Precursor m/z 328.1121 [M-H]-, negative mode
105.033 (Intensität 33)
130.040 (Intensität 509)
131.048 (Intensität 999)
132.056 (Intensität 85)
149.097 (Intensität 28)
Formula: C17H19N3O2S
Precursor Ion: C17H18N3O2S-
Rdbe: 10
Groups: sulfonamide, benzene ring, pyridine, pyrazole
Smiles: Cc1cc(C)c(C)c(S(=O)(=O)Nc2ccn3nccc3c2)c1C
Instrument: Orbitrap ID-X
Collision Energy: NCE 60
